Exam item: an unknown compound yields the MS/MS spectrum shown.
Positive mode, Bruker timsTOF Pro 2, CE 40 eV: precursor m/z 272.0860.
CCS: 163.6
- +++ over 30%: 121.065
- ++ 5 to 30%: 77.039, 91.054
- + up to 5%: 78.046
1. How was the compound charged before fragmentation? [M+H]+
2. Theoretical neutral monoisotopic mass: 271.0779
3. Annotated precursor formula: C14H14N3OS+
4. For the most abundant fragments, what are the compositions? 121.065 C8H9O+, 91.054 C7H7+, 77.039 C6H5+
5. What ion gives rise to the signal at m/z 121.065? C8H9O+
6. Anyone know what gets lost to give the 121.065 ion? C6H5N3S
7. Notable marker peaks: 121.065 = methoxybenzyl, 91.054 = benzyl/tropylium, 77.039 = phenyl
8. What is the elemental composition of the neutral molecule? C14H13N3OS
9. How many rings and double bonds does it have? 10
10. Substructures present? methoxy; aniline nitrogen; benzene ring; thiophene; pyrimidine
11. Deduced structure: COc1ccc(CNc2ncnc3ccsc23)cc1
